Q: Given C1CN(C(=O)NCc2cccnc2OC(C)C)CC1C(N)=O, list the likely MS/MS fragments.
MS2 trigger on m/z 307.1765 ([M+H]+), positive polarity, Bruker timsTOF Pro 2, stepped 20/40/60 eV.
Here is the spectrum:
+++ >30%	108.045 115.087
++ 5-30%	70.065 80.050 86.061 98.061 150.092 151.050 265.130
+ <5%	78.034 96.045 124.040 141.066 158.093
